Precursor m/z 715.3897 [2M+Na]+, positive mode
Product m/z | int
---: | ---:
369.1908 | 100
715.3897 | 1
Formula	C18H26N4O3
Precursor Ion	C36H52N8NaO6+
Fragments	369.1908 C18H26N4NaO3+
Instrument	Bruker timsTOF Pro 2
Collision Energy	stepped 20/40/60 eV
Ccs	250.0
